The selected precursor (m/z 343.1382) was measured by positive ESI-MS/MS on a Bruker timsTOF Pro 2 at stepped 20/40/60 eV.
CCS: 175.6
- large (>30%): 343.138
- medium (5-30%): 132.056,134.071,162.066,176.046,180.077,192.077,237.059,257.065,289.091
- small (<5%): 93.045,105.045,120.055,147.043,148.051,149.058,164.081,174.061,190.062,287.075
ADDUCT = [M+H]+
FRAGMENTS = 289.091 C11H12F3N4O2+; 257.065 C10H8F3N4O+; 237.059 C10H7F2N4O+; 162.066 C8H8N3O+; 132.056 C7H6N3+
FORMULA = C15H17F3N4O2
RDBE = 8
NAME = N-(cyclopropylmethyl)-4-methoxy-1-methyl-N-(2,2,2-trifluoroethyl)-1H-pyrazolo[3,4-b]pyridine-5-carboxamide
SMILES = COc1c(C(=O)N(CC2CC2)CC(F)(F)F)cnc2c1cnn2C
